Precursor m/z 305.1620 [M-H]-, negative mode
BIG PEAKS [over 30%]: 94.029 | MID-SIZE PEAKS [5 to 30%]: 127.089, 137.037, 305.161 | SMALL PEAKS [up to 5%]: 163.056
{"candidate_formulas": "C15H22N4O3 (+0.3 ppm), C13H24F2N4S (+1.0 ppm), C15H30O2S2 (+1.8 ppm); 16 CHNOPSFCl formulas within 10 ppm", "formula": "C15H22N4O3", "smiles": "NC(=O)C1CCN(CCCNC(=O)c2ccc(O)nc2)CC1", "instrument": "Bruker timsTOF Pro 2", "collision_energy": "40 eV", "ccs": "181.0"}
